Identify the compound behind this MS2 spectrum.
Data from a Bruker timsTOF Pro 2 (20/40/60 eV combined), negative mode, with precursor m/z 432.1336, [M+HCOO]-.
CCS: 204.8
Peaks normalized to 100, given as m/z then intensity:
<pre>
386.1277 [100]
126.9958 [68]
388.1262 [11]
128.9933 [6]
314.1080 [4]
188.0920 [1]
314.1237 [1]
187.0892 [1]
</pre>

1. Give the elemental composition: C20H22ClN3O3
2. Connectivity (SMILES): CC(Oc1ccccc1Cl)C(=O)NC1CCN(C(=O)c2ccncc2)CC1
